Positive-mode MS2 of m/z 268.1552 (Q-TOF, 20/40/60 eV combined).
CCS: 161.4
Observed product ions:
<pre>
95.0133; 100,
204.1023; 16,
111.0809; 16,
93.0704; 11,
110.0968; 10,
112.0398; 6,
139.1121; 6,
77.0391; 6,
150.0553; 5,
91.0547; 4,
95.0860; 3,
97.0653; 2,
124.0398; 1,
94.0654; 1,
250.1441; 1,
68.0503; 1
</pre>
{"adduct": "[M+H]+", "neutral_mass": "267.1471", "precursor_ion": "C14H22NO4+", "fragments": "204.1023 C12H14NO2+; 139.1121 C9H15O+; 112.0398 C5H6NO2+; 111.0809 C7H11O+; 110.0968 C7H12N+; 95.0133 C5H3O2+; 93.0704 C7H9+; 77.0391 C6H5+", "formula": "C14H21NO4", "groups": "amide, alcohol, furan", "smiles": "CCOC1CC(O)(CNC(=O)c2ccoc2)C1(C)C", "name": "N-[(3-ethoxy-1-hydroxy-2,2-dimethylcyclobutyl)methyl]furan-3-carboxamide"}
